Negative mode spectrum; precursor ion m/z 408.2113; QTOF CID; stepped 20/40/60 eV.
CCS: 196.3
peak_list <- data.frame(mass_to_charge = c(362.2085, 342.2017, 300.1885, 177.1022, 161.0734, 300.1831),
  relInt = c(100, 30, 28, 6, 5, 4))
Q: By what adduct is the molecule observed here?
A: [M+HCOO]-
Q: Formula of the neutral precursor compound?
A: C17H28F3N3O2
Q: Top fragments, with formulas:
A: 362.2085 C17H27F3N3O2-, 177.1022 C10H13N2O-
Q: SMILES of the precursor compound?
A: CC(=O)N1CCC(NC(=O)CN2CCC(C(F)(F)F)C(C)(C)C2)CC1
